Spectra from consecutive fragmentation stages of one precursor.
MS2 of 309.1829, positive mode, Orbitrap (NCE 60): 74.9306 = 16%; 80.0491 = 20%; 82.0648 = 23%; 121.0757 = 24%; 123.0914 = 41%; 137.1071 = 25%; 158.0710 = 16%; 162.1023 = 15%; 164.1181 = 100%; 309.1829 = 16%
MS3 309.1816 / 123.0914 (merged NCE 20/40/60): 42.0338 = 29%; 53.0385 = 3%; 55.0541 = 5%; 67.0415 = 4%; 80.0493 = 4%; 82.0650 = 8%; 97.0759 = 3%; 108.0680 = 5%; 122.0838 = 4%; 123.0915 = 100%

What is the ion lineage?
C17H21N6+, minus C10H10N4 gives C7H11N2+
Q: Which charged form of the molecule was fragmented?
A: [M+H]+
Q: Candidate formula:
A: C17H20N6
Q: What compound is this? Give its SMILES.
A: Cc1nc(C)c(C)c(N2CCN(c3cnccc3C#N)CC2)n1
Q: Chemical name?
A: 3-[4-(2,5,6-trimethylpyrimidin-4-yl)piperazin-1-yl]pyridine-4-carbonitrile
